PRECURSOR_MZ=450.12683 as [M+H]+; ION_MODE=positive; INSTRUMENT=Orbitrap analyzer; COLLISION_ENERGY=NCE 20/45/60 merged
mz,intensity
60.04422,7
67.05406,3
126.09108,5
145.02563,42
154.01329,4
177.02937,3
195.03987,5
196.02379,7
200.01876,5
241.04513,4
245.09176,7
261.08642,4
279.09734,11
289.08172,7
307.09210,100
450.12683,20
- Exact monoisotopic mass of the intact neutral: 449.1199
- Precursor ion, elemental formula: C21H19F3N3O5+
- Assign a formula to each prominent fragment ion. 289.08172 C14H13N2O5+, 261.08642 C13H13N2O4+, 245.09176 C13H13N2O3+, 195.03987 C8H7N2O4+, 177.02937 C8H5N2O3+, 126.09108 C7H12NO+, 67.05406 C5H7+, 60.04422 C2H6NO+
- formula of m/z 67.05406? C5H7+
- Proposed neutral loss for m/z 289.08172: C7H6F3N
- What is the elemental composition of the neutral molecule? C21H18F3N3O5
- DBE: 13
- Identify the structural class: Organoheterocyclic compounds > Pyridines and derivatives > Pyridinecarboxylic acids and derivatives
- Please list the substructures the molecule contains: amide, lactam, benzene ring, pyridine, aryl fluoride
- Which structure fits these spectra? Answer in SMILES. O=C(NCc1c(F)cc(F)cc1F)c1cn2c(c(O)c1=O)C(=O)N1C3CCC(C3)OC1C2
- Chemical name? Bictegravir
